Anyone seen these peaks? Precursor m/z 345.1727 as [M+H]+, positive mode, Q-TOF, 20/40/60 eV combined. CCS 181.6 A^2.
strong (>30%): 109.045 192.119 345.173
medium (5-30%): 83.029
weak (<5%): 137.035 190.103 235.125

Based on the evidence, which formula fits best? C18H21FN4O2. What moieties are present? amide, methoxy, tertiary amine, benzene ring, piperidine, aryl fluoride. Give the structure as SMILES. N1(Cc2ccccc2F)CCC(NC(=O)c2ccc(OC)nn2)CC1. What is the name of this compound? N-{1-[(2-fluorophenyl)methyl]piperidin-4-yl}-6-methoxypyridazine-3-carboxamide.
